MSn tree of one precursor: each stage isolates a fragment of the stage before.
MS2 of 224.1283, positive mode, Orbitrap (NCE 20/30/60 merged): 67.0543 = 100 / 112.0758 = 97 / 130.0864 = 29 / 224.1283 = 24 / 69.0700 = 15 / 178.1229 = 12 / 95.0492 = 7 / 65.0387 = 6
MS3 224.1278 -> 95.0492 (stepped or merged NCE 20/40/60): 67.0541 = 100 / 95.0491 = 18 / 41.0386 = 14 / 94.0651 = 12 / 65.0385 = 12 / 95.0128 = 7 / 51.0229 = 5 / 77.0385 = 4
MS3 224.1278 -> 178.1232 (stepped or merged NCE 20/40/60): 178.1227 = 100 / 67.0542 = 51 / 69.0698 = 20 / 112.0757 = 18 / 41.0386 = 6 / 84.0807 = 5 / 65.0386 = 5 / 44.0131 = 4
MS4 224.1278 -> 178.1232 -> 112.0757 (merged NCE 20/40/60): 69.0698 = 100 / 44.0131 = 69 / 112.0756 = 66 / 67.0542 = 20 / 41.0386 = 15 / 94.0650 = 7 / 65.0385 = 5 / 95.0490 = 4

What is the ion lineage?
C12H18NO3+ -(C6H11NO2)-> C6H7O+
C12H18NO3+ -(CH2O2)-> C11H16NO+ -(C5H6)-> C6H10NO+
Fragmented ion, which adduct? [M+H]+. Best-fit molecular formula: C12H17NO3. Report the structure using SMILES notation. O=C(O)C1CCC(NC(=O)C2CC=CC2)C1.
